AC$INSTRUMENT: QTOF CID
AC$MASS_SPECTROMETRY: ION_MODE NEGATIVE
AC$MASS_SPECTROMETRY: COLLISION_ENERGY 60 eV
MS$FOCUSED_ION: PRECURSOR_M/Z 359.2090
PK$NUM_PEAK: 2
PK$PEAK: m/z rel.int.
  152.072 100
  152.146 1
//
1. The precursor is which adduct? [M-H]-
2. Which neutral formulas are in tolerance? C19H28N4O3 (+0.4 ppm), C14H29ClN8O (+2.8 ppm), C14H28F4N4O2 (+4.0 ppm), C17H25FN8 (-6.5 ppm), C19H28F4N2 (-7.2 ppm); 28 CHNOPSFCl formulas within 10 ppm
3. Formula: C19H28N4O3
4. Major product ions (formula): 152.072 C8H10NO2-
5. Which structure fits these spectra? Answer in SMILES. Cn1nc(C(C)(C)C)cc1NC(=O)CCN1C(=O)C2CCCCC2C1=O
